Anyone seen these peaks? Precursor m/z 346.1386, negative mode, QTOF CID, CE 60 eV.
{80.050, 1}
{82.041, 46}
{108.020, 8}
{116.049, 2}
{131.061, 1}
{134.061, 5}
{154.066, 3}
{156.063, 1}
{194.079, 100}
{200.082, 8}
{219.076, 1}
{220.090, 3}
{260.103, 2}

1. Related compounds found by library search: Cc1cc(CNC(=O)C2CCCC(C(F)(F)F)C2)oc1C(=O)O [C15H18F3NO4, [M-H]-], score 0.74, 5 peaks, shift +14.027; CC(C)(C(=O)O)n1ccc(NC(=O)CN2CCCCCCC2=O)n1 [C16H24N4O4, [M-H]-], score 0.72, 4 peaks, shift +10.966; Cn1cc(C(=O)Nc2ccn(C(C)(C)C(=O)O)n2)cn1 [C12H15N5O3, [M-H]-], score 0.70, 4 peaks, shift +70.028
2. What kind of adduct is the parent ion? [M-H]-
3. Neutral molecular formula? C15H20F3N3O3
4. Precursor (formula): C15H19F3N3O3-
5. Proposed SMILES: CC(C)(C(=O)O)n1ccc(NC(=O)C2CCCC(C(F)(F)F)C2)n1
